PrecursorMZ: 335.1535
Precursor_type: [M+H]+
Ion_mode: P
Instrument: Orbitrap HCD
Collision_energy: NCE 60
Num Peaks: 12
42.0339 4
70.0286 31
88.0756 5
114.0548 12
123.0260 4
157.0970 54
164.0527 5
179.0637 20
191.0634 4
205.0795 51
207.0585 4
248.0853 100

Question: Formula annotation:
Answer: C16H22N4O2S
Question: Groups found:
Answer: urea; morpholine; thiophene; pyrazole
Question: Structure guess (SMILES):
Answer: Cc1nn(CCNC(=O)N2CCOCC2)c(C)c1-c1ccsc1
